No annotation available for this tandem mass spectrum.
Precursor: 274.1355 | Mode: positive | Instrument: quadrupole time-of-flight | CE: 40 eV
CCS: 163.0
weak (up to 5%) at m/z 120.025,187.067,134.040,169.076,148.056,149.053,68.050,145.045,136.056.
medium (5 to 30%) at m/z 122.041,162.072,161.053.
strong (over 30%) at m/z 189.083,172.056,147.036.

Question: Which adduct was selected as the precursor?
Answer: [M+H]+
Question: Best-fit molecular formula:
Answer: C15H16FN3O
Question: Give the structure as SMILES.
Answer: N#Cc1cc(F)ccc1N1CCCC1C(=O)NC1CC1
